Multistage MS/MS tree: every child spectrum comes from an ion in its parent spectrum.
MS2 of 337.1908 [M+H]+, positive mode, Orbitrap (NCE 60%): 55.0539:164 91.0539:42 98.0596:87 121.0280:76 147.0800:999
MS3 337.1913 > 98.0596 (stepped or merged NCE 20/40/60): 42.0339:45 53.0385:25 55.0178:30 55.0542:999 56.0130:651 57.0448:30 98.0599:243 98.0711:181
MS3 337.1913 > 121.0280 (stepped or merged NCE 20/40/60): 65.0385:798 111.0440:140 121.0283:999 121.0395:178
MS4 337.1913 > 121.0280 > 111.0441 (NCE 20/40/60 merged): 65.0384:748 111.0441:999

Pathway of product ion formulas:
C21H25N2O2+ -(C16H17NO)-> C5H8NO+
Formula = C21H24N2O2
Smiles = N(C(=O)c1ccc(C(C)C)cc1)c1ccc(C(=O)N2CCCC2)cc1
